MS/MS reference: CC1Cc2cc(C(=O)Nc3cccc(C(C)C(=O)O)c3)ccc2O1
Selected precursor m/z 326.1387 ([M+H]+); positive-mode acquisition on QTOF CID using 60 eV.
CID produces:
161.0607 (100)
105.0708 (29)
103.0551 (20)
79.0554 (20)
77.0398 (17)
133.0656 (14)
133.0292 (7)
128.0502 (7)
CCS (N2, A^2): 182.1
